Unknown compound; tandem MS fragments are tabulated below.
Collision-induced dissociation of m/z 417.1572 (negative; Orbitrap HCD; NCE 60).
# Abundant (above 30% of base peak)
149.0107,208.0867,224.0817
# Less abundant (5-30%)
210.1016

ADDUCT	[M-H]-
NEUTRAL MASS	418.1641
PRECURSOR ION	C23H21N4O4-
FORMULA	C23H22N4O4
RDBE	15
GROUPS	amide; methoxy; benzene ring; pyridine; imidazole
SMILES	COc1ccc(OC)c(NC(=O)Cn2c(=O)n(-c3ccc(C)cc3)c3ncccc32)c1
NAME	N-(2,5-DIMETHOXYPHENYL)-2-[3-(4-METHYLPHENYL)-2-OXO-1H,2H,3H-IMIDAZO[4,5-B]PYRIDIN-1-YL]ACETAMIDE
